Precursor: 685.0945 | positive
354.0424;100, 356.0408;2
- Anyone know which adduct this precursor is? [2M+Na]+
- Give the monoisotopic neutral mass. 331.0524
- Chemical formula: C16H11ClFN3O2
- What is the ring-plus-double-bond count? 12
- MS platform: Bruker timsTOF Pro 2
- CE: 20 eV
- CCS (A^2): 240.7
